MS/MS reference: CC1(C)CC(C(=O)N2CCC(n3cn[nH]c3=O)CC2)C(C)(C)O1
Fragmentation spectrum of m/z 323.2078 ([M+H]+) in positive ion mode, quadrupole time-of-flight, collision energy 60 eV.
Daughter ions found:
67.053 = 12
79.053 = 15
81.070 = 24
82.066 = 6
84.081 = 26
86.035 = 100
92.050 = 6
93.070 = 8
94.076 = 4
97.041 = 10
97.065 = 19
109.101 = 24
124.051 = 73
152.082 = 11
195.086 = 7
196.091 = 4
